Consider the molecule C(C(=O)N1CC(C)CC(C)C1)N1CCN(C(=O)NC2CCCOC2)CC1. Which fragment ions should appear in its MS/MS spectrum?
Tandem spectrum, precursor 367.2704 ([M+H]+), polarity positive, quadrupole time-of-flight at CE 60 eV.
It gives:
70.0298 = 0.02 <C3H4NO+>
70.0658 = 0.19 <C4H8N+>
82.0658 = 0.02 <C5H8N+>
83.0617 = 0.02 <C4H7N2+>
84.0689 = 0.10 <C4H8N2+>
99.0923 = 1.00 <C5H11N2+>
125.0714 = 0.10 <C6H9N2O+>
126.1283 = 0.02 <C8H16N+>
